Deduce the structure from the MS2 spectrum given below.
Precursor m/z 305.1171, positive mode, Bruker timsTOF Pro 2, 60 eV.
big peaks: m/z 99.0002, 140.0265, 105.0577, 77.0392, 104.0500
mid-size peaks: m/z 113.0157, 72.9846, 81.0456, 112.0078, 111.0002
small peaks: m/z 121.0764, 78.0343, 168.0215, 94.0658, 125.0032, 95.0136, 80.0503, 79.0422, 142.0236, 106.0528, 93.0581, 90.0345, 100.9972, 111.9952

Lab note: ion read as [M+H]+, so M = 305.1171 - 1.0073 = 304.1098 Da.
Taking C15H17ClN4O from the 52 candidates at 10 ppm (+2.4 ppm error, RDBE 9).
With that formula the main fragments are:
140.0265 C7H7ClN+, loss of C8H11N3O
121.0764 C7H9N2+, loss of C8H9ClN2O
113.0157 C6H6Cl+, loss of C9H12N4O
112.0078 C6H5Cl+, loss of C9H13N4O
111.0002 C6H4Cl+, loss of C9H14N4O
105.0577 C7H7N+, loss of C8H11ClN3O
104.0500 C7H6N+, loss of C8H12ClN3O
81.0456 C4H5N2+, loss of C11H13ClN2O
77.0392 C6H5+, loss of C9H13ClN4O; phenyl
Fragment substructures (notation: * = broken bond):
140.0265 *c1cc(NC)ccc1Cl
121.0764 *CCCC(*)c1ccn[nH]1
113.0157 *c1ccc(Cl)c(*)c1
112.0078 *c1ccc(Cl)c(*)c1
With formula C15H17ClN4O, the structure that explains the spectrum is CNc1ccc(Cl)c(C(=O)N2CCCC2c2ccn[nH]2)c1.
